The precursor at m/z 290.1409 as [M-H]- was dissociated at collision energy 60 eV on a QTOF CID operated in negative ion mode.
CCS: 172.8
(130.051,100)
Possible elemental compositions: C16H21NO4 (+3.8 ppm), C10H22N5O3P (+7.4 ppm), C17H22FNS (+8.5 ppm); 18 CHNOPSFCl formulas within 10 ppm
Q: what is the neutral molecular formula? C16H21NO4
For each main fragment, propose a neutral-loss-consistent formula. 130.051 C5H8NO3-
Annotated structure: Cc1ccc(CCCC(=O)N2CCOC(C(=O)O)C2)cc1
